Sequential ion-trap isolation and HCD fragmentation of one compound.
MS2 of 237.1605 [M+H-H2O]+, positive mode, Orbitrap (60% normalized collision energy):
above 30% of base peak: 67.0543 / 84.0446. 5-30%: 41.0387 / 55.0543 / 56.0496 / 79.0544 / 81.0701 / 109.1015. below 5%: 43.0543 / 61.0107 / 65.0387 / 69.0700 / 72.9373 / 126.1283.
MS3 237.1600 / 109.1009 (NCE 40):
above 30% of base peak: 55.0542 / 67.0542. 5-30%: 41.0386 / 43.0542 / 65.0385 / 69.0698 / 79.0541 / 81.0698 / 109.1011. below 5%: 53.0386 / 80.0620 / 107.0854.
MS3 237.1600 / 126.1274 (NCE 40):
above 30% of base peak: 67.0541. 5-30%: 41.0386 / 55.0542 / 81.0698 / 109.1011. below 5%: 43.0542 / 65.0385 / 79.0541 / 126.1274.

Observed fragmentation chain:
C13H21N2O2+, minus C5H8N2O2 gives C8H13+
C13H21N2O2+, minus C5H5NO2 gives C8H16N+
- what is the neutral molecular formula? C13H22N2O3
- Propose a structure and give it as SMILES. CC1CCCC(O)(CNC(=O)C2CCC(=O)N2)C1
